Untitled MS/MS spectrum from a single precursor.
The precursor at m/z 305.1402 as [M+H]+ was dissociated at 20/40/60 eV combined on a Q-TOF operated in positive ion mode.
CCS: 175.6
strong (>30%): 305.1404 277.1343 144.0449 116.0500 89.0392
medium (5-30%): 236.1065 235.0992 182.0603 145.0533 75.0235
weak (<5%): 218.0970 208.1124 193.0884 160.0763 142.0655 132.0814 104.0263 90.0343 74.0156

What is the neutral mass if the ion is [M+H]+? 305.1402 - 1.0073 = 304.1329 Da.
Against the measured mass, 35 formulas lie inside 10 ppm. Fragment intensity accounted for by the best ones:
C18H16N4O +1.7 ppm, 100%
C15H17FN4O2 -2.1 ppm, 98%
C8H14F2N10O +3.0 ppm, 100%
Candidate C18H16N4O preferred (+1.7 ppm, RDBE 13); candidates such as C8H14F2N10O achieve the same coverage only with more heteroatom kinds.
Product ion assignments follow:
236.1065 C16H14NO+, loss of C2H3N3
235.0992 C14H11N4+, loss of C4H6O
144.0449 C9H6NO+, loss of C9H11N3
142.0655 C10H8N+, loss of C8H9N3O
116.0500 C8H6N+, loss of C10H11N3O
89.0392 C7H5+, loss of C11H12N4O
75.0235 C6H3+, loss of C12H14N4O
Identified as Cc1cccc2c1CCN2C(=O)c1cccc(-n2ccnn2)c1 (molecular formula C18H16N4O).
